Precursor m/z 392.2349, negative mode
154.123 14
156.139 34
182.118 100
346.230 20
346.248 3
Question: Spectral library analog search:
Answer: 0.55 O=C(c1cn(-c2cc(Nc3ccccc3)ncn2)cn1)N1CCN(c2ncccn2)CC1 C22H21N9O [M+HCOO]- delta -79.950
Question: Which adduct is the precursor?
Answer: [M+HCOO]-
Question: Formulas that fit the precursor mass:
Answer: C10H28F3N9O (-0.6 ppm), C22H34ClN (-3.7 ppm), C17H31F2N3O2 (-5.0 ppm), C17H34ClN3O2 (+7.9 ppm); 15 CHNOPSFCl formulas within 10 ppm
Question: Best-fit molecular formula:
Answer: C17H31F2N3O2
Question: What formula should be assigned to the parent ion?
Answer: C18H32F2N3O4-
Question: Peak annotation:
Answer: 346.230 C17H30F2N3O2-, 182.118 C10H16NO2-, 156.139 C9H18NO-, 154.123 C9H16NO-
Question: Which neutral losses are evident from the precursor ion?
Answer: CH2O2 (formic acid from the adduct) to 346.230
Question: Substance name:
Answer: 1-(2-cyclohexyl-1-hydroxypropan-2-yl)-3-[1-(2,2-difluoroethyl)piperidin-4-yl]urea
Question: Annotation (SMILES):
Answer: CC(CO)(NC(=O)NC1CCN(CC(F)F)CC1)C1CCCCC1
Question: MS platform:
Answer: Bruker timsTOF Pro 2
Question: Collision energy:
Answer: 40 eV
Question: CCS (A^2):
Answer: 196.8
